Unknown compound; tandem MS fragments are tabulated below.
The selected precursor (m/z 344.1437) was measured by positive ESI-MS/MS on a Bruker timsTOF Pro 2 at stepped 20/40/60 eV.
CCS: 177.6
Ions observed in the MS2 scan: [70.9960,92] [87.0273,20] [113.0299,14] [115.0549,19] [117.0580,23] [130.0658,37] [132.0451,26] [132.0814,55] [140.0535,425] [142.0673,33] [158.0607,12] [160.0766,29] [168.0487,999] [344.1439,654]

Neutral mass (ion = [M+H]+): 344.1437 - 1.0073 = 343.1364 Da.
A 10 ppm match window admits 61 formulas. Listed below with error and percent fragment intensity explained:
C15H22FN3O3S -0.5 ppm, 100%
C11H21N9S2 +0.8 ppm, 100%
C16H26NO3PS -2.0 ppm, 100%
C18H21N3O2S +2.8 ppm, 100%
C13H22ClN7S +5.3 ppm, 100%
Product-ion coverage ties C18H21N3O2S with C11H21N9S2; formula assigned as C18H21N3O2S (+2.8 ppm, RDBE 10).
Going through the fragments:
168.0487 C8H10NOS+, loss of C10H12N2O
142.0673 C7H12NS+, loss of C11H10N2O2
140.0535 C7H10NS+, loss of C11H12N2O2
132.0814 C9H10N+, loss of C9H12N2O2S
130.0658 C9H8N+, loss of C9H14N2O2S
Fragment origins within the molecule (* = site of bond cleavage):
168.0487 *C(=O)c1sc(CCC)nc1C
142.0673 *c1sc(CCC)nc1C
140.0535 *c1sc(CCC)nc1C
132.0814 *C1Cc2ccccc2N(*)C1
With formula C18H21N3O2S, the structure that explains the spectrum is CCCc1nc(C)c(C(=O)N2CC(C(N)=O)Cc3ccccc32)s1.
Spatial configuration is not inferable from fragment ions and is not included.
